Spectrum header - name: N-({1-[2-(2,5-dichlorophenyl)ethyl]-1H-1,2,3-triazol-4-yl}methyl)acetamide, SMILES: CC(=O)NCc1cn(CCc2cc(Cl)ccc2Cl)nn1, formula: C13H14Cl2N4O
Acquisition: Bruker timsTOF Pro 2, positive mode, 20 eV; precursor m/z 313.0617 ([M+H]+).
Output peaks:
226.019 100
271.052 54 C11H13Cl2N4+
313.062 35 C13H15Cl2N4O+
172.992 20 C8H7Cl2+
158.977 13 C7H5Cl2+
